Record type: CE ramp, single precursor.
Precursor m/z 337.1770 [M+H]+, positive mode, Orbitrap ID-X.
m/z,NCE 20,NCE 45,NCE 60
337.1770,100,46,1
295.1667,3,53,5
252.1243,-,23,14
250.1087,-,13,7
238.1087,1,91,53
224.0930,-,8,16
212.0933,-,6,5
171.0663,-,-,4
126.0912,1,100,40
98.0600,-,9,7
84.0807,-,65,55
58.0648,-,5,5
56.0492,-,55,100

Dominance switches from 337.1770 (C18H21N6O+) to 56.0492 (C3H6N+) across the collision energy range.
{"fragments": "295.1667 C16H19N6+; 252.1243 C14H14N5+; 250.1087 C14H12N5+; 238.1087 C13H12N5+; 224.0930 C12H10N5+; 126.0912 C7H12NO+; 84.0807 C5H10N+; 56.0492 C3H6N+", "formula": "C18H20N6O", "smiles": "CC(=O)N1CCCN(c2cc(-c3ccccc3)nc3ncnn23)CC1"}
